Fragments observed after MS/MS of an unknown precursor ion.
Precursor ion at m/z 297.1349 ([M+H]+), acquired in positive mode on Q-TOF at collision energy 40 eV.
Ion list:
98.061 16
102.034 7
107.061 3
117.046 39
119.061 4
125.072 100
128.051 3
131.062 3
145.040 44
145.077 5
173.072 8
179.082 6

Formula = C16H16N4O2
Smiles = Cc1ncn(CCC(=O)Nc2cccc(C#N)c2)c(=O)c1C
